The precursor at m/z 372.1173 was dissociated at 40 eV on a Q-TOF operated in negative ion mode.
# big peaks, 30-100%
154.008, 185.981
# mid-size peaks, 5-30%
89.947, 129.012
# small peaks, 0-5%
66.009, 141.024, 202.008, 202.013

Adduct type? [M-H]-
Formula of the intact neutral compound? C14H23N5O3S2
Number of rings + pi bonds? 6
Give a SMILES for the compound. CC(Sc1nnc(N2CCOCC2)s1)C(=O)NC(=O)NC(C)(C)C
